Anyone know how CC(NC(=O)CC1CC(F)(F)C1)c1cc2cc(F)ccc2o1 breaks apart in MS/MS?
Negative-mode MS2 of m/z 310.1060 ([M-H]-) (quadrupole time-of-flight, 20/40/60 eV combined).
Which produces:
65.0406 36
85.0466 18 C5H6F-
89.0428 3
108.0456 2 C6H6NO-
115.0196 10
131.0371 7
135.0256 100 C8H4FO-
137.0412 45 C8H6FO-
137.0455 8
146.0610 14 C9H8NO-
161.0403 3 C10H6FO-
178.0664 52
204.0479 34 C11H7FNO2-
290.1004 66 C16H14F2NO2-
310.1055 38 C16H15F3NO2-
CCS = 173.2
